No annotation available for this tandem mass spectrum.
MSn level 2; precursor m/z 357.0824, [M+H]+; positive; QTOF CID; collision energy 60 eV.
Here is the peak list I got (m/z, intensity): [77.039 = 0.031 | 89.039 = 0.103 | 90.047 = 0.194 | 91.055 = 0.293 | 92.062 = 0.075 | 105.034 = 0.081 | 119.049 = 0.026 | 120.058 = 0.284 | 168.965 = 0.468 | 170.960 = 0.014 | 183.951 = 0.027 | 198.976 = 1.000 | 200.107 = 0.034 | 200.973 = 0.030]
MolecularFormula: C15H21BrN2O3
Translate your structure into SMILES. COc1ccc(Br)c(CN2CCCC(O)(CC(N)=O)C2)c1
